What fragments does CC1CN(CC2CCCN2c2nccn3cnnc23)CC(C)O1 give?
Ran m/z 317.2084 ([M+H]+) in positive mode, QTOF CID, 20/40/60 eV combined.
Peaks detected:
**STRONG, over 30%** 202.109 [C10H12N5+], 317.209 [C16H25N6O+]
**MEDIUM, 5 to 30%** 121.051 [C5H5N4+], 148.062 [C6H6N5+], 160.063 [C7H6N5+], 174.078 [C8H8N5+]
**WEAK, up to 5%** 94.040, 133.051 [C6H5N4+], 136.062 [C5H6N5+], 147.067 [C7H7N4+]
Ion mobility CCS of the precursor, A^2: 172.2
